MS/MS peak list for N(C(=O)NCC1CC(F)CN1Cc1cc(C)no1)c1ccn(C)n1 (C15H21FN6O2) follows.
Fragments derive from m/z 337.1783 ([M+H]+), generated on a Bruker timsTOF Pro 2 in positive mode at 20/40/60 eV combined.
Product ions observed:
mz,intensity,formula
96.0479,39,
98.0721,24,C4H8N3+
114.0723,8,C6H9FN+
124.0516,100,
197.1096,95,C10H14FN2O+
214.1361,87,C10H17FN3O+
240.1154,32,C11H15FN3O2+
337.1793,25,C15H22FN6O2+
Ion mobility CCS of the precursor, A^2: 178.6
